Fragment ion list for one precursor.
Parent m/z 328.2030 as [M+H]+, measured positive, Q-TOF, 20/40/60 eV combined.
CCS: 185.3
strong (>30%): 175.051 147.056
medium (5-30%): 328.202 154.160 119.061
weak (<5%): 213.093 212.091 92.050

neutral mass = 327.1947
precursor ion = C19H26N3O2+
formula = C19H25N3O2
rdbe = 9
groups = amide; benzene ring; imidazole
smiles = O=c1[nH]c2ccc(C(=O)N(CC3CCCCC3)C3CC3)cc2n1C
